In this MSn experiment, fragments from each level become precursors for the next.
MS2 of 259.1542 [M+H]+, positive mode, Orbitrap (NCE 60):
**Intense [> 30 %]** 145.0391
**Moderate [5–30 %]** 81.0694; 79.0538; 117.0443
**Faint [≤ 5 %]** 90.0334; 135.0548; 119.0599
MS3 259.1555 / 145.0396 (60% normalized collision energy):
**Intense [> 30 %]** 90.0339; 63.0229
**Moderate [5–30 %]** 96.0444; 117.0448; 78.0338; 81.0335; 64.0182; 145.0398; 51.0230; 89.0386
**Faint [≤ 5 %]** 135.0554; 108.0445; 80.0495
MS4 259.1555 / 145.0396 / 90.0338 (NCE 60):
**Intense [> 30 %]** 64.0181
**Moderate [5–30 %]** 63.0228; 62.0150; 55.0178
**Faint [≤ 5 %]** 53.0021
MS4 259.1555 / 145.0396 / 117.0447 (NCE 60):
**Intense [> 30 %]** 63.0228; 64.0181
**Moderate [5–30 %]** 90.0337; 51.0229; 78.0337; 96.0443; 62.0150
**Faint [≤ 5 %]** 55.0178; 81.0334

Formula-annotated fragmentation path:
C14H19N4O+, minus C6H14N2 gives C8H5N2O+, minus C2HNO gives C6H4N+
C14H19N4O+, minus C6H14N2 gives C8H5N2O+, minus CO gives C7H5N2+
1. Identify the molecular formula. C14H18N4O
2. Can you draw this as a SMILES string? NC1CCC(NC(=O)c2cnn3ccccc23)CC1
